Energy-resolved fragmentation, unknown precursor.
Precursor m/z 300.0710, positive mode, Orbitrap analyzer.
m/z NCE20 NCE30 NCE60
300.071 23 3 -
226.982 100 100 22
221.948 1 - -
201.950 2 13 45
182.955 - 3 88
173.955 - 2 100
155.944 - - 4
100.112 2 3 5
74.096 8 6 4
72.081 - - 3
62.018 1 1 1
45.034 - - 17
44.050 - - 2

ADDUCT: [M+H]+
FRAGMENTS: 226.982 C8H8BrN2O+; 182.955 C6H4BrN2+
FORMULA: C12H18BrN3O
SMILES: C(=O)(NCCN(CC)CC)c1ccc(Br)cn1
NAME: 5-bromo-N-(2-(diethylamino)ethyl)picolinamide
